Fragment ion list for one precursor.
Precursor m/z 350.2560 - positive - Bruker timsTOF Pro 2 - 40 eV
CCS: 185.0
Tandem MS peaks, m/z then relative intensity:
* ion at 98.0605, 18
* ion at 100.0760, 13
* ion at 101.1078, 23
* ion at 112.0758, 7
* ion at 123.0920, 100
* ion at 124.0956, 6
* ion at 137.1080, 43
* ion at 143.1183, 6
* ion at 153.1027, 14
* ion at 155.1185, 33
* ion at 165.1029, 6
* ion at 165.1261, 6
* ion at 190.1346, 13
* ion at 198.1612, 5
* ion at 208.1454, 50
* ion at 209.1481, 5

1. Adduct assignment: [M+H]+
2. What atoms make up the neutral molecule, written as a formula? C18H31N5O2
3. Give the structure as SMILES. Cc1nn(C)c(C)c1C1COCCN1CCC(=O)N1CCN(C)CC1
